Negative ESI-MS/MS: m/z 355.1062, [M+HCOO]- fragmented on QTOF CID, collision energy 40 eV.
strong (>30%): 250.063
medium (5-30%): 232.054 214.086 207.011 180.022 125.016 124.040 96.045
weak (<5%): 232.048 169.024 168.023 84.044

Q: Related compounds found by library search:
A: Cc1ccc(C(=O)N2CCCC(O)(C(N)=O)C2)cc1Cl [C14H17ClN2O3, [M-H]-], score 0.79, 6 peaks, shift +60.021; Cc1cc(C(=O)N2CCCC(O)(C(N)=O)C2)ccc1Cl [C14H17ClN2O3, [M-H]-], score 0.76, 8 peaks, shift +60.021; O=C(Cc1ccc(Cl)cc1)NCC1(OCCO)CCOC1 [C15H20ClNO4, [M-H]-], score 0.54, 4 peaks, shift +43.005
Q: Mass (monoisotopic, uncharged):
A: 310.1084
Q: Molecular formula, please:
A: C15H19ClN2O3
Q: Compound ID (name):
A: 2-[1-(3-chloro-2-methylbenzoyl)-3-hydroxypiperidin-3-yl]acetamide
Q: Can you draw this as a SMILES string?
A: Cc1c(Cl)cccc1C(=O)N1CCCC(O)(CC(N)=O)C1
